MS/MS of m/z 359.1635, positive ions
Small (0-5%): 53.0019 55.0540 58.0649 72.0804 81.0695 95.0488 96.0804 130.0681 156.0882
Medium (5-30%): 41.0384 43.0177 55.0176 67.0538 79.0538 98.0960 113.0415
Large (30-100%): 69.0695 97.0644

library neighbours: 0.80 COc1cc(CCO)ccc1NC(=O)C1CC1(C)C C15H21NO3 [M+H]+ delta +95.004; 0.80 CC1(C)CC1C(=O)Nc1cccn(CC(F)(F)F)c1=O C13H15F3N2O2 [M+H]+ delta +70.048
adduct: [M+H]+
formula: C16H26N2O5S
fragments: 97.0644 C6H9O+; 79.0538 C6H7+; 69.0695 C5H9+
class: Carboxylic acids and derivatives / Amino acids, peptides, and analogues
smiles: CC1(C)CC1C(=O)NC(=CCCCCSCC(N)C(=O)O)C(=O)O
name: Cilastatin
instrument: Orbitrap ID-X
collision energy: NCE 60
